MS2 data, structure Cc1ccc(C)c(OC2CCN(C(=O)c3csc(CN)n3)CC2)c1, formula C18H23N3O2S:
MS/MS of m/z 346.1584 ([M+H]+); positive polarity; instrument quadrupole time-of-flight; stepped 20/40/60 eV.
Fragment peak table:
| m/z | rel. int. | ion |
|---|---|---|
| 346.159 | 100 | C18H24N3O2S+ |
| 141.012 | 91 | C5H5N2OS+ |
| 224.086 | 89 | C10H14N3OS+ |
| 111.986 | 81 | C4H2NOS+ |
| 246.059 | 40 |  |
| 135.081 | 26 | C9H11O+ |
| 207.059 | 24 | C10H11N2OS+ |
| 329.132 | 21 | C18H21N2O2S+ |
| 124.994 | 17 | C5H3NOS+ |
| 275.086 | 15 |  |
| 126.001 | 14 | C5H4NOS+ |
| 170.039 | 14 | C6H8N3OS+ |
CCS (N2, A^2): 188.2
